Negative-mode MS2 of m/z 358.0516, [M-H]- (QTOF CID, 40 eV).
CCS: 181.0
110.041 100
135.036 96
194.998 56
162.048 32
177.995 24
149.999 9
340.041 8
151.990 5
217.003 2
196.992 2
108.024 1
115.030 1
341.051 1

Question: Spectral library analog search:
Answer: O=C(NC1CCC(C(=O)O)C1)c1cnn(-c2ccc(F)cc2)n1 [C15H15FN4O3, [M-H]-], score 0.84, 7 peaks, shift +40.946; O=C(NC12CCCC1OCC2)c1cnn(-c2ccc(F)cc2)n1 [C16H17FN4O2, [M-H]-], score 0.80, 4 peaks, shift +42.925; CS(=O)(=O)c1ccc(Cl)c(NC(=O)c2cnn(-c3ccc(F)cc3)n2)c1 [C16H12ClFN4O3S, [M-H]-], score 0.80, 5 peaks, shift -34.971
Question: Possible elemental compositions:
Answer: C16H11ClFN5O2 (+1.0 ppm), C12H17Cl2F2N3O3 (-7.3 ppm), C15H12F3NO6 (-7.8 ppm); 122 CHNOPSFCl formulas within 10 ppm
Question: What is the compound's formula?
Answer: C16H11ClFN5O2
Question: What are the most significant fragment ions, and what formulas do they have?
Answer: 340.041 C16H8ClFN5O-; 194.998 C8H4ClN2O2-; 162.048 C8H5FN3-
Question: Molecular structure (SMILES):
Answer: NC(=O)c1ccc(Cl)cc1NC(=O)c1cnn(-c2ccc(F)cc2)n1
